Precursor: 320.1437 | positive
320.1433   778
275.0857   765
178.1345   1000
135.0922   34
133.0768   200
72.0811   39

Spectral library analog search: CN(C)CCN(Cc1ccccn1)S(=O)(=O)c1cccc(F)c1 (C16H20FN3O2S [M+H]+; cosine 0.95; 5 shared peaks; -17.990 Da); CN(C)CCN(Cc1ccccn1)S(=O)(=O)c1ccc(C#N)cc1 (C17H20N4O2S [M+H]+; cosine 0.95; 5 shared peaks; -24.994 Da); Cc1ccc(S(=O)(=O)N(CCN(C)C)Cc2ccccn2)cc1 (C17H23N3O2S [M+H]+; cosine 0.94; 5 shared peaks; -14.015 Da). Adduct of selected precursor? [M+H]+. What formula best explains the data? C16H21N3O2S. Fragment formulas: 275.0857 C14H15N2O2S+, 178.1345 C10H16N3+, 135.0922 C8H11N2+, 133.0768 C8H9N2+, 72.0811 C4H10N+. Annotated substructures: tertiary amine, sulfonamide, benzene ring, pyridine. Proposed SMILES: CN(C)CCN(Cc1ccccn1)S(=O)(=O)c1ccccc1. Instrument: Bruker timsTOF Pro 2. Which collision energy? 20 eV. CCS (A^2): 168.8.
